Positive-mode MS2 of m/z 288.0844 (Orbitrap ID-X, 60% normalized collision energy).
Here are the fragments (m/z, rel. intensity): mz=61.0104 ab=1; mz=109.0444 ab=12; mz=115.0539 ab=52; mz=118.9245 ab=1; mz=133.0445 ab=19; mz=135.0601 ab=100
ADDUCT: [M+H-H2O]+
FORMULA: C16H16FNO2S
SMILES: O=C(NCC(O)c1cccs1)C1(c2ccc(F)cc2)CC1
